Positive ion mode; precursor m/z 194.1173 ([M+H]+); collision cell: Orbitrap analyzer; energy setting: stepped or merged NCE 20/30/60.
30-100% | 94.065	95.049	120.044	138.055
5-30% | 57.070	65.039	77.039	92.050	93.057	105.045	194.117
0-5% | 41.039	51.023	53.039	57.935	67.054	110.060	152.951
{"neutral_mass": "193.1103", "precursor_ion": "C11H16NO2+", "fragments": "138.055 C7H8NO2+, 120.044 C7H6NO+, 95.049 C6H7O+, 94.065 C6H8N+, 93.057 C6H7N+, 92.050 C6H6N+, 77.039 C6H5+, 65.039 C5H5+", "neutral_losses": "C4H8 (butene) to 138.055", "diagnostic_ions": "77.039 = phenyl, 57.070 = butyl cation", "formula": "C11H15NO2", "rdbe": "5", "class": "Benzenoids > Benzene and substituted derivatives > Benzoic acids and derivatives", "groups": "ester, aniline nitrogen, benzene ring", "smiles": "CCCCOC(=O)c1ccc(N)cc1", "name": "Butyl 4-aminobenzoate"}
